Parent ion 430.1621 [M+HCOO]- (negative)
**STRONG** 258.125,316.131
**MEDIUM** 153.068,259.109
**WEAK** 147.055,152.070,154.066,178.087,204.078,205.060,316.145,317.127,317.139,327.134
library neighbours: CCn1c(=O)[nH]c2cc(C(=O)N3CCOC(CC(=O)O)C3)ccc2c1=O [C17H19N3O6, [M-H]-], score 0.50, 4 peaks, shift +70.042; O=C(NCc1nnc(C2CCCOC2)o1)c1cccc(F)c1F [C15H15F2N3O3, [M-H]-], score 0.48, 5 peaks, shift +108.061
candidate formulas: C20H23N3O5 (+0.3 ppm), C26H21F2N (-0.8 ppm), C11H25F5N5O2P (-7.0 ppm), C17H24F5NO3 (-9.7 ppm); 88 CHNOPSFCl formulas within 10 ppm
formula: C20H23N3O5
groups: amide; benzene ring; piperidine; furan
smiles: NC(=O)COc1cccc(CNC(=O)C2CCCCN2C(=O)c2ccco2)c1
instrument: Bruker timsTOF Pro 2
collision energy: 40 eV
ccs: 197.1
